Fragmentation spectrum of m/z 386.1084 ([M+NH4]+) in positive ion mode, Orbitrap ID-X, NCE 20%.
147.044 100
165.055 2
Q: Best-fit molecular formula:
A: C16H16O10
Q: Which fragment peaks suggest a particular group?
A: 147.044 = coumaroyl acylium
Q: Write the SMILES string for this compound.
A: OC(CC(=O)O)(C(=O)OC)C(OC(=O)C=Cc1ccc(O)cc1)C(=O)O
